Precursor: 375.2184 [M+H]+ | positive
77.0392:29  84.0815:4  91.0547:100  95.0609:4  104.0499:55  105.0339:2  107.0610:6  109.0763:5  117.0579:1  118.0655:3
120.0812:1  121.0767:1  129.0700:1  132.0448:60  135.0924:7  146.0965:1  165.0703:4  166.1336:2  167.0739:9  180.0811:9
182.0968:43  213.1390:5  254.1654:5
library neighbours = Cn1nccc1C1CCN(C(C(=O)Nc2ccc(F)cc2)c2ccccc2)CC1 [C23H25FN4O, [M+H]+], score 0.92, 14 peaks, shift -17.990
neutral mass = 374.2107
formula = C23H26N4O
fragments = 182.0968 C13H12N+; 180.0811 C13H10N+; 167.0739 C12H9N+; 135.0924 C8H11N2+; 132.0448 C8H6NO+; 104.0499 C7H6N+; 91.0547 C7H7+; 77.0392 C6H5+
diagnostic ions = 91.0547 = benzyl/tropylium, 77.0392 = phenyl
rdbe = 13
smiles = Cn1cc(C2CCN(C(C(=O)Nc3ccccc3)c3ccccc3)CC2)cn1
instrument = Bruker timsTOF Pro 2
collision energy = 60 eV
ccs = 202.5
